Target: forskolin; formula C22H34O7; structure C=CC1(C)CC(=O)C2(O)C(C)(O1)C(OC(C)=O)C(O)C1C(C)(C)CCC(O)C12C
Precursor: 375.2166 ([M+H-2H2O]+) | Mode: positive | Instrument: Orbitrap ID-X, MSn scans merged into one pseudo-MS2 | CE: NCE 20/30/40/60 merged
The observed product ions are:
201.128 100
67.054 89
95.049 53
191.143 34
143.086 33
158.109 30
83.049 28
41.039 20
